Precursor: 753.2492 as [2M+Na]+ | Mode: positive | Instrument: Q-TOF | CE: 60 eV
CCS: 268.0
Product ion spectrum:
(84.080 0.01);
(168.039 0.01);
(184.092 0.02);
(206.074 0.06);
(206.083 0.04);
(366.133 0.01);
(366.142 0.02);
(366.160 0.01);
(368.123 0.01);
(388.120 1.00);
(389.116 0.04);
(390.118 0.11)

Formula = C18H23NO5S
Smiles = CC1(C(=O)O)CCN(C(=O)CCS(=O)(=O)c2ccc3c(c2)CCC3)C1
